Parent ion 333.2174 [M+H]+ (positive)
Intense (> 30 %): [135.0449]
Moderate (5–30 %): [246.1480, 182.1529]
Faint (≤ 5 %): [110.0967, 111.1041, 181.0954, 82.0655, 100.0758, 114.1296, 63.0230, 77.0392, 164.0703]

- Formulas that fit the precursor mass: C19H28N2O3 (+0.4 ppm), C14H28F4N2O2 (+4.3 ppm), C12H25FN8O2 (+5.0 ppm), C17H25FN6 (-7.1 ppm); 18 CHNOPSFCl formulas within 10 ppm
- Elemental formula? C19H28N2O3
- How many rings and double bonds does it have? 7
- Give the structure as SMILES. O=C(O)c1cccc(CN2CCC(CCN3CCOCC3)CC2)c1
- Which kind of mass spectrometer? Bruker timsTOF Pro 2
- Collision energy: 40 eV
- CCS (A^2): 189.3
